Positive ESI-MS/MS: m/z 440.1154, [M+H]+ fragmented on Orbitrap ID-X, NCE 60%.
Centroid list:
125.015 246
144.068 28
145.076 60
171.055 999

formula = C26H18ClN3O2
smiles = O=C(Nc1ccc2ncccc2c1)C(=O)c1cn(Cc2ccc(Cl)cc2)c2ccccc12
name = Entasobulin
